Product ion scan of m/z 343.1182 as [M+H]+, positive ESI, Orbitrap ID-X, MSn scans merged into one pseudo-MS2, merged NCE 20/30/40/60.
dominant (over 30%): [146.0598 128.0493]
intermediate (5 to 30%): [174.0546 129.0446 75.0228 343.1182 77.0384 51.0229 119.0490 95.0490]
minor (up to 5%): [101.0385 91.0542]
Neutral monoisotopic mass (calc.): 342.1117
Possible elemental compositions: C20H14N4O2 (-2.2 ppm), C11H22N2O8S (+3.6 ppm), C13H19N4O5P (+4.7 ppm), C18H13F3N4 (+4.9 ppm), C13H20F2O8 (-5.0 ppm); 39 CHNOPSFCl formulas within 5 ppm
Elemental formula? C20H14N4O2
Elemental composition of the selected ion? C20H15N4O2+
Annotate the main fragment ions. 146.0598 C9H8NO+, 128.0493 C9H6N+, 77.0384 C6H5+
Hallmark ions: 77.0384 = phenyl
How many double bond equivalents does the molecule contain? 16
Structural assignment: CCc1nc2cc(-c3noc(-c4nccc5ccccc45)n3)ccc2o1
Name: 1-[3-(2-ethyl-1,3-benzoxazol-5-yl)-1,2,4-oxadiazol-5-yl]isoquinoline
